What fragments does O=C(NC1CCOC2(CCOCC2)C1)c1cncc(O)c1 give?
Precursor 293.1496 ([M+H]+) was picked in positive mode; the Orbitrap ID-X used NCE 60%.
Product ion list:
Peak m/z:
55.0543; 56.0495; 67.0542; 68.0495; 79.0542; 81.0699; 91.0542; 94.0288; 96.0444; 107.0855; 112.0393; 122.0237; 124.0394; 139.0502; 165.0660; 177.0660
rel_int:
18; 38; 8; 10; 21; 21; 19; 41; 70; 8; 22; 87; 13; 100; 26; 32
